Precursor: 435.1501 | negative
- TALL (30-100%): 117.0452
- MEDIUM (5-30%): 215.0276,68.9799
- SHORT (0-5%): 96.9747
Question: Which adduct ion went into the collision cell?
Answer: [M-H]-
Question: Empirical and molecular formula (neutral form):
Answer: C23H24N4O3S
Question: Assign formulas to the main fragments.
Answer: 215.0276 C11H7N2OS-, 68.9799 C3HS-
Question: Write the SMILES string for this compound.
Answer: O=C(Cc1csc(Nc2ccccc2)n1)N1CCN(Cc2ccc3c(c2)OCO3)CC1
Question: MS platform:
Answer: Orbitrap ID-X
Question: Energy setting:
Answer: NCE 60
